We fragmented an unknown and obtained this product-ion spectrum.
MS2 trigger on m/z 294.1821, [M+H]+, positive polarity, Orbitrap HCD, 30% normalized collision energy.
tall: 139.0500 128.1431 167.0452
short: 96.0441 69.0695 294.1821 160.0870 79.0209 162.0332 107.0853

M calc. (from [M+H]+): 294.1821 - 1.0073 = 293.1748 Da
6 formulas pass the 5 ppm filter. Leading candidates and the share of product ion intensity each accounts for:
C8H23N9OS +0.7 ppm, 58%
C12H24FN3O4 -0.9 ppm, 41%
C13H28NO4P -2.6 ppm, 41%
C15H23N3O3 +3.0 ppm, 99%
C13H25F2N3S +3.7 ppm, 56%
Evidence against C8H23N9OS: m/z 139.0500 is matched only by C6H7N2O2+ from C15H23N3O3.
Result: C15H23N3O3 explains the most MS/MS signal at +3.0 ppm, RDBE 6.
Product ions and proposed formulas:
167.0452 C7H7N2O3+, loss of C8H17N
139.0500 C6H7N2O2+, loss of C9H17NO
128.1431 C8H18N+, loss of C7H6N2O3
Structural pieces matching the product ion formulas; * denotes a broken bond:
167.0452 *C(=O)Cc1c(C)[nH]c(=O)[nH]c1=O
139.0500 *Cc1c(C)[nH]c(=O)[nH]c1=O
128.1431 *N1CC(C)CCCC1C
Confirmed: c1(C)[nH]c(=O)[nH]c(=O)c1CC(=O)N1CC(C)CCCC1C (C15H23N3O3).
